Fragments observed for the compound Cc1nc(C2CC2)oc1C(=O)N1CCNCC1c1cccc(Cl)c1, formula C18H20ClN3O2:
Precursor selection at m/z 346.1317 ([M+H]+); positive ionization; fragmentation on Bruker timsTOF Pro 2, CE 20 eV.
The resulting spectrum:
30-100%	193.0977 [C10H13N2O2+] 346.1319 [C18H21ClN3O2+]
5-30%	150.0556 [C8H8NO2+] 329.1061 [C18H18ClN2O2+]
0-5%	223.0637 [C11H12ClN2O+]
Collision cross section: 190.1
